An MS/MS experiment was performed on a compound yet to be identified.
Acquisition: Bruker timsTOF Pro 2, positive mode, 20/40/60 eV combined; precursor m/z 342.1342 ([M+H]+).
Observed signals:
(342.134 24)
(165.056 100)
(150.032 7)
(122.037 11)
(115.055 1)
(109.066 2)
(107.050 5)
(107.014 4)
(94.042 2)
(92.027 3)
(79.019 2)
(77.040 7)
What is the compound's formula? C19H19NO5. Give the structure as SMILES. COc1ccc(OC)c(C(=O)N2CCc3c(cccc3C(=O)O)C2)c1.
